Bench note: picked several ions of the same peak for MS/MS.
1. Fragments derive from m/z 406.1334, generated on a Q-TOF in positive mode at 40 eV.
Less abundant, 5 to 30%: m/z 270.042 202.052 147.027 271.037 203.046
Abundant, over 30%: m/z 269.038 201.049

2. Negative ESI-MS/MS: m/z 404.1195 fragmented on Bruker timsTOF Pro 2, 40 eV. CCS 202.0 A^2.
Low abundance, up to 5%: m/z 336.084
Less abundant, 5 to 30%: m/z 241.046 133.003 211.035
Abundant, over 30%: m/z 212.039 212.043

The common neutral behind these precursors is 405.1261 from 406.1334 as [M+H]+, 405.1268 from 404.1195 as [M-H]-.
{"formula": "C21H19N5O2S", "fragments": "from the [M+H]+ precursor, 269.038 C14H9N2O2S+", "name": "2-benzyl-N-{2-[3-(but-3-yn-1-yl)-3H-diazirin-3-yl]ethyl}-5-oxo-5H-[1,3]thiazolo[3,2-a]pyrimidine-6-carboxamide", "smiles": "C#CCCC1(CCNC(=O)c2cnc3sc(Cc4ccccc4)cn3c2=O)N=N1"}
